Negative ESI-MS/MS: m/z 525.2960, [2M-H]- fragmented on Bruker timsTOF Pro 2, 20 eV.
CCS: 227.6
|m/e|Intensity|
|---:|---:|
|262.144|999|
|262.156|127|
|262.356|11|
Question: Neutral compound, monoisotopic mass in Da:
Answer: 263.1521
Question: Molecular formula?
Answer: C15H21NO3
Question: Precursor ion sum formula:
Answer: C30H41N2O6-
